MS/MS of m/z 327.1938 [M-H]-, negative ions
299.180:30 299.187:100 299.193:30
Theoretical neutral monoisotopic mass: 328.2012. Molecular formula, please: C17H24N6O. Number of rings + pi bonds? 9. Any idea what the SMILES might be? CC1CCN(Cc2ccc(CNC(=O)Cn3cnnn3)cc2)CC1. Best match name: N-({4-[(4-methylpiperidin-1-yl)methyl]phenyl}methyl)-2-(1H-1,2,3,4-tetrazol-1-yl)acetamide. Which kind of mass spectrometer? Bruker timsTOF Pro 2. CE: stepped 20/40/60 eV. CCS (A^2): 199.8.
